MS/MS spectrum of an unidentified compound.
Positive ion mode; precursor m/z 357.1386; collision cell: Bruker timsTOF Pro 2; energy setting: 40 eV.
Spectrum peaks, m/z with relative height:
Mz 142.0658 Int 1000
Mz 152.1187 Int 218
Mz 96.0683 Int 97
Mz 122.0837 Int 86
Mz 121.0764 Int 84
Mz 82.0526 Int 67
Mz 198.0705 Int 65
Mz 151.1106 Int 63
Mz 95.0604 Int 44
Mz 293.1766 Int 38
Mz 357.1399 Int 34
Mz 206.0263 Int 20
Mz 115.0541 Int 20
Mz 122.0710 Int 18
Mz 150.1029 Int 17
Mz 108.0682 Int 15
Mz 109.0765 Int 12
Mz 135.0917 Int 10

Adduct [M+H]+ -> M = 357.1386 - 1.0073 = 356.1313 Da
formula_candidates=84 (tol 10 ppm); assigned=C18H20N4O2S; error=+1.8 ppm; rdbe=11
Fragment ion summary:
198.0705 C8H12N3OS+, loss of C10H9NO
152.1187 C8H14N3+, loss of C10H7NO2S
142.0658 C10H8N+, loss of C8H13N3O2S
122.0837 C7H10N2+, loss of C11H11N2O2S
121.0764 C7H9N2+, loss of C11H12N2O2S
96.0683 C5H8N2+, loss of C13H13N2O2S
95.0604 C5H7N2+, loss of C13H14N2O2S
82.0526 C4H6N2+, loss of C14H15N2O2S
Suggested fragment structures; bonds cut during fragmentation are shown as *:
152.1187 *NCC1CCc2nccn2C1
142.0658 *Cc1cccc2cccnc12
122.0837 *C1CCc2nccn2C1
121.0764 *C1CCc2nccn2C1
Record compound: N-({5H,6H,7H,8H-imidazo[1,2-a]pyridin-6-yl}methyl)-1-(quinolin-8-yl)methanesulfonamide [C18H20N4O2S] O=S(=O)(Cc1cccc2cccnc12)NCC1CCc2nccn2C1
